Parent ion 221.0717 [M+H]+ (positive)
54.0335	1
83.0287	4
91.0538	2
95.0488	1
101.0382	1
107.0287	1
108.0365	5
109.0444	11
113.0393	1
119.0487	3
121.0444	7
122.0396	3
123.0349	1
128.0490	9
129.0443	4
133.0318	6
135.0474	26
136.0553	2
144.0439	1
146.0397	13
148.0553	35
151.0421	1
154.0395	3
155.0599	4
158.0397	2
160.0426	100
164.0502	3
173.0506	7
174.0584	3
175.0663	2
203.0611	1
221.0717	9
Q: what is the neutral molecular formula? C11H9FN2O2. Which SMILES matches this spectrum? Cc1cc(F)ccc1-n1ccc(C(=O)O)n1. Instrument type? Orbitrap ID-X. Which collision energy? 60% (normalized).
